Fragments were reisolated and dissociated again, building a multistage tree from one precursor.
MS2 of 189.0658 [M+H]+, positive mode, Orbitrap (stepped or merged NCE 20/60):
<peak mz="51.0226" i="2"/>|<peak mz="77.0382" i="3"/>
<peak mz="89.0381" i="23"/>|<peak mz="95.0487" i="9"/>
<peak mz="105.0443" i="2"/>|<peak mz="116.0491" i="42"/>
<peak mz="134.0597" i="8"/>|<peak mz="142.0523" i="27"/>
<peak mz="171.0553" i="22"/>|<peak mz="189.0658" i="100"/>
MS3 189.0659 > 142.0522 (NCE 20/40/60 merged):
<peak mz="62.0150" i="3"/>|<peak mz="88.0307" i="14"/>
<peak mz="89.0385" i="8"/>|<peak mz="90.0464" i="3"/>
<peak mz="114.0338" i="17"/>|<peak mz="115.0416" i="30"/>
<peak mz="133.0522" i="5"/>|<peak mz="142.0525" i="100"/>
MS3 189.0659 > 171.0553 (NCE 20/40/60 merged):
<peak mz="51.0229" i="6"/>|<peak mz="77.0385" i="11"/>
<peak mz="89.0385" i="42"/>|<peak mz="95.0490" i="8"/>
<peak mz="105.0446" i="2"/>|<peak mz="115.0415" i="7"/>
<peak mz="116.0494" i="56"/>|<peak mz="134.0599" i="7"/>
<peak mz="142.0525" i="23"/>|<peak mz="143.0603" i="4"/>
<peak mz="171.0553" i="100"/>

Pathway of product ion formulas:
C10H9N2O2+ -(CH3O2)-> C9H6N2+
C10H9N2O2+ -(H2O)-> C10H7N2O+
{"formula": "C10H8N2O2", "smiles": "O=C(O)c1ccn(-c2ccccc2)n1"}
